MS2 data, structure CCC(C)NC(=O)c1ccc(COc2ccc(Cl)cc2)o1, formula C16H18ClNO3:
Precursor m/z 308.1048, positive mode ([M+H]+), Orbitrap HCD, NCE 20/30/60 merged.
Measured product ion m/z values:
180.102 ... 100 [C10H14NO2+], 181.110 ... 83 [C10H15NO2+], 108.020 ... 56, 81.033 ... 49 [C5H5O+], 125.047 ... 49 [C6H7NO2+], 124.039 ... 31 [C6H6NO2+], 308.104 ... 22 [C16H19ClNO3+], 80.025 ... 15
